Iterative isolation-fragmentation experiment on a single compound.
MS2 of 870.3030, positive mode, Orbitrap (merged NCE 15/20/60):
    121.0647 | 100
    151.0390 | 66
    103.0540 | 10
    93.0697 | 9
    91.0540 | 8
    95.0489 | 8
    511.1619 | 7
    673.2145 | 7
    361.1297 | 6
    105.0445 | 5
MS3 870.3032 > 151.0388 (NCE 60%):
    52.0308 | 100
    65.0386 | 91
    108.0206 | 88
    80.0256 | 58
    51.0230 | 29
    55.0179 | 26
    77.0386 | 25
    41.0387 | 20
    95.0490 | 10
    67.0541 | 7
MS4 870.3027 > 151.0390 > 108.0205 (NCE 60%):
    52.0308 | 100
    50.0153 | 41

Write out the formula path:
C39H52NO21+ -(C31H45NO18)-> C8H7O3+ -(C2H3O)-> C6H4O2+
- which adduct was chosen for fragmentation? [M+NH4]+
- Formula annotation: C39H48O21
- Can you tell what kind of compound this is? Hydrolyzable tannins
- Elucidated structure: C(=O)(CC1C(C(=O)OC)=COC(OC2OC(CO)C(O)C(O)C2O)C1=CCOC(=O)c1ccc(OC2OC(CO)C(O)C(O)C2O)c(OC)c1)OCCc1ccc(O)cc1
